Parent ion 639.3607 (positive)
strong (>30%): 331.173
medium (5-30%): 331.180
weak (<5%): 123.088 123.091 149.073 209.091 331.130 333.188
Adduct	[2M+Na]+
Formula	C15H24N4O3
Groups	carboxylic acid; urea; piperidine; pyrazole
Smiles	CCc1nn(C)cc1CNC(=O)N1CC(C)CC(C(=O)O)C1
Instrument	Bruker timsTOF Pro 2
Collision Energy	40 eV
Ccs	237.7
